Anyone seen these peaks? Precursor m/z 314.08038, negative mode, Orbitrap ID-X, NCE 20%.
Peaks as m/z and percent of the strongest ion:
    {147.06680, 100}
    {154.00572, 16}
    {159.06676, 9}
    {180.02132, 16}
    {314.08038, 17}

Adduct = [M-H]-
Neutral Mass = 315.0887
Candidate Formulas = C15H14ClN5O (-3.3 ppm), C9H19Cl2N5O3 (+3.7 ppm), C12H17N3O5S (-3.9 ppm); 28 CHNOPSFCl formulas within 5 ppm
Formula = C15H14ClN5O
Rdbe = 11
Smiles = O=C(NCCCc1cnc2ncnn2c1)c1cccc(Cl)c1
